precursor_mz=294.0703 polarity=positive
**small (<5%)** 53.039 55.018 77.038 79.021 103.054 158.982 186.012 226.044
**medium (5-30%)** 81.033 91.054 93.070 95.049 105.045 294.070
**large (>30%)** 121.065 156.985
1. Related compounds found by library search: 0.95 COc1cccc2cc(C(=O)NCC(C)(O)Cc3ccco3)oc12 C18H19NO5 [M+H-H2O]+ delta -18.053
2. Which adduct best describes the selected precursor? [M+H-H2O]+
3. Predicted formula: C15H15ClFNO3
4. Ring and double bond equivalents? 8
5. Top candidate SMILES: CC(O)(CNC(=O)c1c(F)cccc1Cl)Cc1ccco1
6. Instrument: Orbitrap ID-X
7. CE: NCE 20/30/60 merged
